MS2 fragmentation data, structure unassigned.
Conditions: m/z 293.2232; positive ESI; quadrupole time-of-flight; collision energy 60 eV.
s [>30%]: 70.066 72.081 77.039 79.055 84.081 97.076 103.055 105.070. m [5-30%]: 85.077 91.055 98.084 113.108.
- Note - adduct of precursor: [M+H]+
- From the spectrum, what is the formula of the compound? C17H28N2O2
- Which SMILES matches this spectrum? CCc1ccc(OCC(O)CN2CCN(CC)CC2)cc1
